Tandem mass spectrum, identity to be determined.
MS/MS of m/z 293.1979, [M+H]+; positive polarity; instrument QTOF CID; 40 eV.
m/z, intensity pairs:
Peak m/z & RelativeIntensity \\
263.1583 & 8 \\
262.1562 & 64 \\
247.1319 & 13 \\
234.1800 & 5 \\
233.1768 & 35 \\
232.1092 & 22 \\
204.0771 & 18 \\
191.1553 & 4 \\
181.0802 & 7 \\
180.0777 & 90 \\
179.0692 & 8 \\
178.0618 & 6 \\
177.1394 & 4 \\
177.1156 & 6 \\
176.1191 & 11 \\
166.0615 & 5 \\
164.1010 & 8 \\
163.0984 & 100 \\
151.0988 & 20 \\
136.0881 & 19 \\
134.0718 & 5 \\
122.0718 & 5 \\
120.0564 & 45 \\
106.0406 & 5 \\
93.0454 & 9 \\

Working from [M+H]+: M = 293.1979 - 1.0073 = 292.1906 Da.
Formula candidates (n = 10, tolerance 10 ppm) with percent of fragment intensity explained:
C8H24N10S 0.0 ppm, 34%
C15H24N4O2 +2.4 ppm, 84%
C10H25ClN8 +5.3 ppm, 18%
C8H21FN10O +7.7 ppm, 17%
C15H24N4O2 accounts for m/z 233.1768 as C13H21N4+, something the runner-up C8H24N10S cannot do.
C15H24N4O2 accounts for the largest share of fragment intensity and is selected (+2.4 ppm, RDBE 6).
Formulas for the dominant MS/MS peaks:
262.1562 C14H20N3O2+, loss of methylamine (CH5N)
233.1768 C13H21N4+, loss of C2H4O2
180.0777 C8H10N3O2+, loss of C7H15N
163.0984 C8H11N4+, loss of C7H14O2
120.0564 C6H6N3+, loss of C9H19NO2
Portions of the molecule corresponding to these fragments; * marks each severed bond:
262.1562 *CCN(CC(*)C(C)(C)C)c1ccnc(C(=O)OC)n1
233.1768 *c1nccc(N2CCN(C)C(C(C)(C)C)C2)n1
Answer: C15H24N4O2, COC(=O)c1nccc(N2CCN(C)C(C(C)(C)C)C2)n1
